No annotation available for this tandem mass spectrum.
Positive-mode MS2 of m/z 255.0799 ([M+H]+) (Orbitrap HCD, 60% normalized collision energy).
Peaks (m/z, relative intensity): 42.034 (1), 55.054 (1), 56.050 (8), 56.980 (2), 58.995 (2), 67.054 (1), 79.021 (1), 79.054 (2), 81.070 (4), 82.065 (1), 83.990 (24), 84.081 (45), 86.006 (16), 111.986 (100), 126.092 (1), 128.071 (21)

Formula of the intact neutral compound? C11H14N2O3S. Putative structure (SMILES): O=C(O)CC1CCCCN1C(=O)c1cncs1.
